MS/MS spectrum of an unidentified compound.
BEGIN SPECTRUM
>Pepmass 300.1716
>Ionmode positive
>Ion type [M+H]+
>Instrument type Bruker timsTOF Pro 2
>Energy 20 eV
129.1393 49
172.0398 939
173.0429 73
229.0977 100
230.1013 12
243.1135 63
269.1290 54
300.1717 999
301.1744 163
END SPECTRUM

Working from [M+H]+: M = 300.1716 - 1.0073 = 299.1643 Da.
Even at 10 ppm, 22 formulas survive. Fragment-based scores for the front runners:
C9H23ClFN7O +2.2 ppm, 83%
C8H23FN7O2P +2.8 ppm, 83%
C17H21N3O2 +3.2 ppm, 83%
C14H25ClF3N +5.2 ppm, 15%
C9H25N5O4S +5.3 ppm, 18%
Rather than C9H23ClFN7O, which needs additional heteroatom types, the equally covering C17H21N3O2 is selected (+3.2 ppm, RDBE 9).
Taking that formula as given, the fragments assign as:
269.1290 C16H17N2O2+, loss of methylamine (CH5N)
243.1135 C14H15N2O2+, loss of C3H7N
229.0977 C13H13N2O2+, loss of C4H9N
172.0398 C10H6NO2+, loss of C7H16N2
129.1393 C7H17N2+, loss of C10H5NO2
The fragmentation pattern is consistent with CC1CN(C(=O)c2cccc3ccc(O)nc23)CC(C)N1C, formula C17H21N3O2.
